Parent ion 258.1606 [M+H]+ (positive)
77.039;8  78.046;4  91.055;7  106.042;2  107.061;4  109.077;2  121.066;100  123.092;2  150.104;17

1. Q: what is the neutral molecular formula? C15H19N3O
2. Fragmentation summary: 150.104 C8H12N3+, 121.066 C8H9O+, 107.061 C6H7N2+, 91.055 C7H7+, 78.046 C6H6+, 77.039 C6H5+
3. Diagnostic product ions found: 121.066 = methoxybenzyl; 91.055 = benzyl/tropylium; 77.039 = phenyl
4. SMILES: COc1ccc(CN(C)c2nc(C)cc(C)n2)cc1
5. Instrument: Bruker timsTOF Pro 2
6. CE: 40 eV
7. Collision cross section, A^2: 157.7
